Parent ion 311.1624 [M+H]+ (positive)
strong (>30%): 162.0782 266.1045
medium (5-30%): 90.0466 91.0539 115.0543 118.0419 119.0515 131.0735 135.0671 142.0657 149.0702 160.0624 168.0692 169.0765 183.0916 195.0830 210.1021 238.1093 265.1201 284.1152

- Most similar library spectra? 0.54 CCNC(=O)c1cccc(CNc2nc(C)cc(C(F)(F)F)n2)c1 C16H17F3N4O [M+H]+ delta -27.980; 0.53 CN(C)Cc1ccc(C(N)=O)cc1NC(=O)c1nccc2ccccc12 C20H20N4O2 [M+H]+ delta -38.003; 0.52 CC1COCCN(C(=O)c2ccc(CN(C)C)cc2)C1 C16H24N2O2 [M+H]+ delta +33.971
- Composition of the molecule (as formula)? C16H18N6O
- Characteristic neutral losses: C2H7N (dimethylamine or ethylamine) to 266.1045
- Fingerprint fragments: 91.0539 = benzyl/tropylium
- Groups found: amide; benzene ring
- Report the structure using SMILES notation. c12ccc(NCc3cccc(C(=O)NCC)c3)nn1nc(C)n2
- MS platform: Bruker timsTOF Pro 2
- Collision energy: 40 eV
- CCS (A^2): 168.6
